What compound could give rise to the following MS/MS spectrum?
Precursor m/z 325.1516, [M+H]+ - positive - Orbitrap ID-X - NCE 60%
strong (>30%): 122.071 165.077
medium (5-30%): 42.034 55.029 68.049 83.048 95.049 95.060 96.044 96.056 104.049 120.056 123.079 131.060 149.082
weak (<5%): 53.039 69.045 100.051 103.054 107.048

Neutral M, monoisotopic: 324.1447
Parent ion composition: C15H17N8O+
Main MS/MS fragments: 165.077 C7H9N4O+, 149.082 C7H9N4+, 122.071 C6H8N3+, 96.056 C4H6N3+, 96.044 C5H6NO+, 95.060 C5H7N2+, 83.048 C3H5N3+, 68.049 C4H6N+
Looking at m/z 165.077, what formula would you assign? C7H9N4O+
If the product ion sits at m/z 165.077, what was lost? C8H8N4
Which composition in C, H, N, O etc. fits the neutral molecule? C15H16N8O
What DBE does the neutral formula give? 12
Functional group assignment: amide, benzene ring
Enter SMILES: O=C(Cn1nnc(-c2ccccc2)n1)NC1CCc2ncnn2C1
